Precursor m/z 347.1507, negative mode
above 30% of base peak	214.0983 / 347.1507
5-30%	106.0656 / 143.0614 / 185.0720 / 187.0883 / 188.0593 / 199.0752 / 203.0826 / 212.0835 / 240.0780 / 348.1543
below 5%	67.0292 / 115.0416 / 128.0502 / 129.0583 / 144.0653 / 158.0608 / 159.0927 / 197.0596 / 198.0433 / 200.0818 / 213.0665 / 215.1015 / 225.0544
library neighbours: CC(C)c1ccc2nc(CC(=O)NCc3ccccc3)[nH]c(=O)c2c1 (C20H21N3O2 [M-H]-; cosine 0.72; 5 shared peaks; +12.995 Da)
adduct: [M-H]-
neutral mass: 348.1586
formula: C20H20N4O2
precursor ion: C20H19N4O2-
smiles: Cc1ccc(NC(=O)CN(C)C(=O)c2cccc(-n3cccn3)c2)cc1
instrument: Bruker timsTOF Pro 2
collision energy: stepped 20/40/60 eV
ccs: 198.1
